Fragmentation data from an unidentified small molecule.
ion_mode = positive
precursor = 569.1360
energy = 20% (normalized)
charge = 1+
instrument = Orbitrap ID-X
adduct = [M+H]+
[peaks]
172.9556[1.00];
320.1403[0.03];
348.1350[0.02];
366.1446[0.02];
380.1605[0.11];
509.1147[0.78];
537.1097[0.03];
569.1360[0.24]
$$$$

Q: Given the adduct [M+H]+, what is the neutral mass? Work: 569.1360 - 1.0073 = 568.1287 Da.
Of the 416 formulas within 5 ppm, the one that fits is C28H26Cl2N4O5 (+1.2 ppm, RDBE 17).
Annotated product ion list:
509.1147 C26H23Cl2N4O3+, loss of C2H4O2
380.1605 C21H22N3O4+, loss of C7H5Cl2NO
172.9556 C7H3Cl2O+, loss of C21H24N4O4
The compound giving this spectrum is Carotegrast methyl, C28H26Cl2N4O5, SMILES COC(=O)C(Cc1ccc(-n2c(=O)c3cc(N(C)C)ccc3n(C)c2=O)cc1)NC(=O)c1c(Cl)cccc1Cl.
